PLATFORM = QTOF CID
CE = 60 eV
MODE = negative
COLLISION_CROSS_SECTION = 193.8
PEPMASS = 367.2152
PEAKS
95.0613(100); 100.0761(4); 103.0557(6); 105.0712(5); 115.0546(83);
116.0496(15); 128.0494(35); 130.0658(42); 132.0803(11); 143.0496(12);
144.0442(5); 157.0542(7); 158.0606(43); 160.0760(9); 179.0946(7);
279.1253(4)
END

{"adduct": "[M-H]-", "formula": "C21H28N4O2", "smiles": "Cc1cc(CNC(=O)C2Cc3ccccc3CN2C(=O)CC(C)C)n(C)n1"}
